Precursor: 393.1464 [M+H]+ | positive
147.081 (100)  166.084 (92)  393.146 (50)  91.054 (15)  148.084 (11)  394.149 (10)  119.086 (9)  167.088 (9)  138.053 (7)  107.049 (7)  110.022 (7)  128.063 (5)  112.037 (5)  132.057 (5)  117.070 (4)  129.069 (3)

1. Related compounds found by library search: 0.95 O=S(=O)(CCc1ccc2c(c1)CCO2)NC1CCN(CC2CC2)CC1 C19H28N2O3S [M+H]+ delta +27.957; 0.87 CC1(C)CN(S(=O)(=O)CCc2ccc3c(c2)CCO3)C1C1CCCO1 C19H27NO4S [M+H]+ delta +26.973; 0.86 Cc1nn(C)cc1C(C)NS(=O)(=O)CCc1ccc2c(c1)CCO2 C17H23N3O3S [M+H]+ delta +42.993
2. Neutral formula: C17H23F3N2O3S
3. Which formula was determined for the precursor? C17H24F3N2O3S+
4. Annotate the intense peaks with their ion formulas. 166.084 C7H11F3N+, 147.081 C10H11O+, 138.053 C5H7F3N+, 128.063 C10H8+, 119.086 C9H11+, 110.022 C3H3F3N+, 107.049 C7H7O+, 91.054 C7H7+
5. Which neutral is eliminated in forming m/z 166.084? C10H13NO3S
6. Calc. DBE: 6
7. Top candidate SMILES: O=S(=O)(CCc1ccc2c(c1)CCO2)NC1CCN(CC(F)(F)F)CC1
8. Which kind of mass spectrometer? Bruker timsTOF Pro 2
9. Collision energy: stepped 20/40/60 eV
10. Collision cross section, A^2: 181.5
